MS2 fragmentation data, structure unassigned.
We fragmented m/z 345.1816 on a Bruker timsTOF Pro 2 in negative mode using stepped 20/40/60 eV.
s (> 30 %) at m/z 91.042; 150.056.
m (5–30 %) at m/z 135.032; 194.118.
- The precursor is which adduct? [M-H]-
- MONOISOTOPIC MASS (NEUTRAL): 346.1893
- What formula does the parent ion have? C19H25N2O4-
- Suggest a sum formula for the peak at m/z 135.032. C7H5NO2-
- Lost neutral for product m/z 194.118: C8H9NO2
- Empirical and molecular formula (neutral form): C19H26N2O4
- Unsaturation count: 8
- Resolved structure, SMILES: COC(=O)c1cccc(NC(=O)C2(CC(=O)NC(C)C)CCCC2)c1
- Which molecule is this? methyl 3-(1-{[(propan-2-yl)carbamoyl]methyl}cyclopentaneamido)benzoate
